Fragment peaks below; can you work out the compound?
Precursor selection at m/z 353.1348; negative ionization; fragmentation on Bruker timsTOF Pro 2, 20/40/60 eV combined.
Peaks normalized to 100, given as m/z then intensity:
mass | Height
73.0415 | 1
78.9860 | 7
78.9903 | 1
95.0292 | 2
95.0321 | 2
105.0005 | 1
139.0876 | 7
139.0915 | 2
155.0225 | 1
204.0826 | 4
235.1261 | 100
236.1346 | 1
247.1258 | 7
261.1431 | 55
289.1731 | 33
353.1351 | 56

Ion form [M-H]-; neutral M computed as 353.1348 + 1.0073 = 354.1421.
Exam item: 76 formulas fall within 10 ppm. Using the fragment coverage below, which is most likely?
C14H24F2N2O4S -1.2 ppm, 98%
C17H23FN2O3S +2.1 ppm, 100%
C11H24FN6O2PS +5.0 ppm, 100%
C20H22N2O2S +5.3 ppm, 98%
Fragment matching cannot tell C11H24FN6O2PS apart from C17H23FN2O3S; the correct formula is C17H23FN2O3S (+2.1 ppm, RDBE 7).
The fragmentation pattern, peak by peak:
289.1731 C17H22FN2O-, loss of sulfur dioxide (O2S)
247.1258 C14H16FN2O-, loss of C3H6O2S
235.1261 C13H16FN2O-, loss of C4H6O2S
204.0826 C12H11FNO-, loss of C5H11NO2S
139.0876 C7H11N2O-, loss of C10H11FO2S
78.9860 CH3O2S-, loss of C16H19FN2O
Explained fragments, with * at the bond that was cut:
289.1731 *CCN(CC*)CC(=O)NC1(c2ccc(F)cc2)CCCC1
235.1261 *N(*)CC(=O)NC1(c2ccc(F)cc2)CCCC1
204.0826 *C(=O)NC1(c2ccc(F)cc2)CCCC1
Output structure c1(C2(NC(=O)CN3CCS(=O)(=O)CC3)CCCC2)ccc(F)cc1, formula C17H23FN2O3S.
